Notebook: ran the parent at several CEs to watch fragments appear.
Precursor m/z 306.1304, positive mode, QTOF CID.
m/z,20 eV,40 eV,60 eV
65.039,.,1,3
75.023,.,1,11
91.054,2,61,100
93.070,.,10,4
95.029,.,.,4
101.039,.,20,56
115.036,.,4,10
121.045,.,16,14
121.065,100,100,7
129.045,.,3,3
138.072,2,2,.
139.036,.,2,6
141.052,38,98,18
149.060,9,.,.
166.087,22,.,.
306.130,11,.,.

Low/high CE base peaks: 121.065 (C8H9O+) / 91.054 (C7H7+).
1. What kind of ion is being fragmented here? [M+H]+
2. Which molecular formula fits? C17H17F2NO2
3. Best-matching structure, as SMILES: COc1ccccc1CC(=O)NC(C)c1ccc(F)c(F)c1
